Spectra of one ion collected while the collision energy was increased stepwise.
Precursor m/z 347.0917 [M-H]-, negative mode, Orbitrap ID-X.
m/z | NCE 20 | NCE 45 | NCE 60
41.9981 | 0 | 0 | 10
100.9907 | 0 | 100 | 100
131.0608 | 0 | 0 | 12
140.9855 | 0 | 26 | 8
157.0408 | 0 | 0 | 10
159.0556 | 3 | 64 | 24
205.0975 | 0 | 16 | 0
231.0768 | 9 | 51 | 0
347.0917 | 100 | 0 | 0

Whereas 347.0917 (C16H16ClN4O3-) is the most intense fragment under gentle conditions, 100.9907 (C3H2ClN2-) prevails under harsh ones.
1. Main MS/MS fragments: 231.0768 C12H11N2O3-; 205.0975 C11H13N2O2-; 140.9855 C5H2ClN2O-; 131.0608 C8H7N2-; 100.9907 C3H2ClN2-
2. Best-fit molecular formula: C16H17ClN4O3
3. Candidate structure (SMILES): COCC(=O)N1CCc2cc(NC(=O)Cn3cc(Cl)cn3)ccc21
